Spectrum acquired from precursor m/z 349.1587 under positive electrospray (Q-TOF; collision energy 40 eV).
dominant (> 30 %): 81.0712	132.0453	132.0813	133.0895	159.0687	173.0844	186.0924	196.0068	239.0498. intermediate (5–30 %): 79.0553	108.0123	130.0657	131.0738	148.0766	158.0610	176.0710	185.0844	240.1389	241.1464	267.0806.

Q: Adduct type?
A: [M+H]+
Q: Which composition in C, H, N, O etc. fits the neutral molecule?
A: C18H24N2O3S
Q: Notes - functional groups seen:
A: amide; sulfonamide; benzene ring
Q: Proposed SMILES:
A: C1(C(=O)N2CCCc3cc(S(=O)(=O)N(C)C)ccc32)CC=CCC1
